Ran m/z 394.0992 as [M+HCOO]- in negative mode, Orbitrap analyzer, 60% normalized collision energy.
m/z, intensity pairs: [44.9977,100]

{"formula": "C17H20ClN3OS", "smiles": "O=C(NCc1ccc(Cl)cc1)NC1CCN(Cc2ccsc2)C1", "name": "1-[(4-chlorophenyl)methyl]-3-{1-[(thiophen-3-yl)methyl]pyrrolidin-3-yl}urea"}
